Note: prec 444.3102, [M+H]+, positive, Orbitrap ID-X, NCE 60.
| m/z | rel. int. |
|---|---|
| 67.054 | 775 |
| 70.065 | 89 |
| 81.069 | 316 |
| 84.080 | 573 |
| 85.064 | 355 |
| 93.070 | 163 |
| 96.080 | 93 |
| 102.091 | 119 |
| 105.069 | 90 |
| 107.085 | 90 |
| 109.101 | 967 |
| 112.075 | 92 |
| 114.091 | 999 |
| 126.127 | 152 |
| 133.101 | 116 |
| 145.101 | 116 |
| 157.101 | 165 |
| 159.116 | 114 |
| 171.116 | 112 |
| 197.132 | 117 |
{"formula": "C27H41NO4", "groups": "ketone, alcohol, secondary amine, piperidine", "name": "Yibeissine", "smiles": "CC1=C2C(O)C3C(CC(=O)C4CC(O)CCC43C)C2CCC12OC1CC(C)CNC1C2C", "reported_from": "Fritillaria pallidiflora"}
